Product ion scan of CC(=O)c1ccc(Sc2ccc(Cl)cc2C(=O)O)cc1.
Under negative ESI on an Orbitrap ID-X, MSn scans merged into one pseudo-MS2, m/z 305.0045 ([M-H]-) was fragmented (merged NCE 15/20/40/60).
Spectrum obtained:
{92.027, 7%}[C6H4O-] {93.035, 3%}[C6H5O-]
{108.004, 14%}[C6H4S-] {109.012, 4%}[C6H5S-]
{135.045, 13%} {135.999, 3%}[C7H4OS-]
{142.973, 7%}[C6H4ClS-] {151.022, 27%}[C8H7OS-]
{182.020, 3%}[C12H6S-] {216.988, 2%}[C12H6ClS-]
{217.996, 5%}[C12H7ClS-] {225.038, 4%}[C14H9OS-]
{258.999, 5%}[C14H8ClOS-] {261.014, 100%}[C14H10ClOS-]
